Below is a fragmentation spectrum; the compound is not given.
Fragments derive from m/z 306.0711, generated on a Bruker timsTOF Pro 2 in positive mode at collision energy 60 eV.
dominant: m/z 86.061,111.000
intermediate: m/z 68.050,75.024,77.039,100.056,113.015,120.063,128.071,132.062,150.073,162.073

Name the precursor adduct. [M+H]+. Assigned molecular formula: C13H14ClF2NO3. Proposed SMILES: O=C(COc1ccc(Cl)cc1)N1CCC(O)(C(F)F)C1.
